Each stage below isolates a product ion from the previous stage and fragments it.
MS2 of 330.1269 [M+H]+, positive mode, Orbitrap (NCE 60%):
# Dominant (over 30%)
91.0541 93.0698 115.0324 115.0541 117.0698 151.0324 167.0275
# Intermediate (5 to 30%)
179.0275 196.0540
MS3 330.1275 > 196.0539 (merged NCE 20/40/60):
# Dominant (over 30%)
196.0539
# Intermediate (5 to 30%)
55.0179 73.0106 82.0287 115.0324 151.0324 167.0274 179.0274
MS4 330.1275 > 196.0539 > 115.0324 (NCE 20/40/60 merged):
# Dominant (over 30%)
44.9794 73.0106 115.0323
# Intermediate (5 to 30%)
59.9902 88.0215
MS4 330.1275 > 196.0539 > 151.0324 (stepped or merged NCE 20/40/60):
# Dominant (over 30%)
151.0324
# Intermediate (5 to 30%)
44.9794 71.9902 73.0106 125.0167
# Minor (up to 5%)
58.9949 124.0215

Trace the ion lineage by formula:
C17H20N3O2S+ -(C9H10O)-> C8H10N3OS+ -(CH3NO)-> C7H7N2S+
{"formula": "C17H19N3O2S", "smiles": "Cc1cn2c(=O)cc(CNC(CO)c3ccccc3C)nc2s1"}
